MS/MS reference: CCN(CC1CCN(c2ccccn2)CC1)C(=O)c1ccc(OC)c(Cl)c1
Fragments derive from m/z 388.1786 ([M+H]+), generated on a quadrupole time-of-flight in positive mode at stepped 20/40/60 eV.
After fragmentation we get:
77.039 [4]
107.061 [3]
111.000 [5]
125.987 [6]
141.011 [7]
169.006 [100]
175.124 [22]
388.181 [90]
CCS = 196.4
